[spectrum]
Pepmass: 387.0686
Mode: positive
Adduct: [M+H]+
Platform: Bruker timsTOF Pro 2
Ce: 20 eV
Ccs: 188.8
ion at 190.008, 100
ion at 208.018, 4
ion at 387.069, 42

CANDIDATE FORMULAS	C9H17ClFN8O2PS (+2.0 ppm), C18H15ClN4O2S (+2.3 ppm), C10H22Cl2FN2O6P (+9.5 ppm); 214 CHNOPSFCl formulas within 10 ppm
FORMULA	C18H15ClN4O2S
GROUPS	amide, benzene ring, thiazole, aryl chloride
SMILES	CCC1CN(C(=O)c2csc(-c3cnccn3)n2)c2cccc(Cl)c2O1
